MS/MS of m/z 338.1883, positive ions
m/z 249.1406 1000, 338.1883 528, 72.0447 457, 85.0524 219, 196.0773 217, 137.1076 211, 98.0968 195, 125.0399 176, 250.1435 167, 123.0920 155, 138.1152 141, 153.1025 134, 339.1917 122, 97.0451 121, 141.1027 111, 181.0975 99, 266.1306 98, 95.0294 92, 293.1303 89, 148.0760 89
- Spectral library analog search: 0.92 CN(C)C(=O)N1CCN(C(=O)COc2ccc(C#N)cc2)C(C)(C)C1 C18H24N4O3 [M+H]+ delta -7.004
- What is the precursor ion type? [M+H]+
- Neutral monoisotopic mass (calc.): 337.1802
- Which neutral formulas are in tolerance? C17H24FN3O3 (+2.5 ppm), C16H29ClFNO3 (-2.9 ppm), C17H24F5N (-5.5 ppm), C22H24FNO (-9.4 ppm), C15H23F4N3O (+9.8 ppm); 31 CHNOPSFCl formulas within 10 ppm
- Write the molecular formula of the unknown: C17H24FN3O3
- Fragment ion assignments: 249.1406 C14H18FN2O+, 196.0773 C10H11FNO2+, 137.1076 C8H13N2+, 85.0524 C4H7NO+, 72.0447 C3H6NO+
- Functional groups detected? amide; urea; benzene ring; piperazine; aryl fluoride
- Give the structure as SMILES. C(=O)(COc1ccccc1F)N1CCN(C(=O)N(C)C)CC1(C)C
- Instrument: Bruker timsTOF Pro 2
- Collision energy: stepped 20/40/60 eV
- Collision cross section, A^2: 175.9
